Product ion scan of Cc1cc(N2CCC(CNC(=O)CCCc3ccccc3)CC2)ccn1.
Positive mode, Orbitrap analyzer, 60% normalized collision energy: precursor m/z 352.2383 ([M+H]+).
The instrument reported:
mz,intensity,formula
44.0495,7,C2H6N+
70.0650,13,C4H8N+
91.0541,87,C7H7+
93.0572,9,C6H7N+
108.0681,7,C6H8N2+
109.0759,20,C6H9N2+
121.0759,31,C7H9N2+
122.0837,39,C7H10N2+
129.0698,35,C10H9+
134.0838,16,C8H10N2+
135.0916,17,C8H11N2+
147.0803,24,C10H11O+
147.0920,9,C9H11N2+
161.1073,8,C10H13N2+
175.1231,21,C11H15N2+
176.1309,8,C11H16N2+
189.1386,100,C12H17N2+
204.1496,9,C12H18N3+
206.1653,76,C12H20N3+
352.2383,93,C22H30N3O+
